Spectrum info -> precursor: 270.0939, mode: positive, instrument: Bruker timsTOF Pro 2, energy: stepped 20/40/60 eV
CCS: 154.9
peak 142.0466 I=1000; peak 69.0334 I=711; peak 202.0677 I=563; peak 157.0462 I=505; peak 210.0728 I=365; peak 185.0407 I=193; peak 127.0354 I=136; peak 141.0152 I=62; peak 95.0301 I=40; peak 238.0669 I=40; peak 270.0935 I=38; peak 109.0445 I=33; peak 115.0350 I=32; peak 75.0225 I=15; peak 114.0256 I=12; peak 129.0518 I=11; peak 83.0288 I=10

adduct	[M+H]+
neutral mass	269.0863
formula	C13H13F2NO3
precursor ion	C13H14F2NO3+
fragments	210.0728 C11H10F2NO+; 202.0677 C9H10F2NO2+; 185.0407 C9H7F2O2+; 157.0462 C8H7F2O+; 142.0466 C7H6F2N+; 141.0152 C7H3F2O+; 127.0354 C7H5F2+; 69.0334 C4H5O+
groups	ester; amide; methoxy; benzene ring; aryl fluoride
smiles	COC(=O)C(NC(=O)C1CC1)c1cc(F)ccc1F
